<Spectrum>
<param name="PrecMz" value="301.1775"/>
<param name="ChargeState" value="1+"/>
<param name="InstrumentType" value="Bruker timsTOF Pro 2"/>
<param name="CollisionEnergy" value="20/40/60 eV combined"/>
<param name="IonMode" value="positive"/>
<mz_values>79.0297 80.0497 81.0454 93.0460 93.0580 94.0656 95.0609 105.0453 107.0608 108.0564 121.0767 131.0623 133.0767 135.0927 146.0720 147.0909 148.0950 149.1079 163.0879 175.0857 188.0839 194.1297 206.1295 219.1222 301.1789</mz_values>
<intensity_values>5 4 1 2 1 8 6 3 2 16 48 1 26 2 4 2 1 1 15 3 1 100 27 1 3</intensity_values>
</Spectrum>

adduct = [M+H]+
formula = C15H20N6O
fragments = 206.1295 C11H16N3O+; 194.1297 C10H16N3O+; 121.0767 C7H9N2+
smiles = CN1C(=O)CCC(CNc2cnccn2)C1c1cnn(C)c1
name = (5R,6S)-1-methyl-6-(1-methyl-1H-pyrazol-4-yl)-5-{[(pyrazin-2-yl)amino]methyl}piperidin-2-one
